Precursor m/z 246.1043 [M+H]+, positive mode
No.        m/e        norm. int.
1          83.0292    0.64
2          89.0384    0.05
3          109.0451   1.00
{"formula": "C13H12FN3O", "fragments": "109.0451 C7H6F+; 89.0384 C7H5+", "diagnostic_ions": "109.0451 = fluorobenzyl", "smiles": "CCc1nc(C#N)c(NCc2ccc(F)cc2)o1", "instrument": "Bruker timsTOF Pro 2", "collision_energy": "60 eV", "ccs": "160.6"}
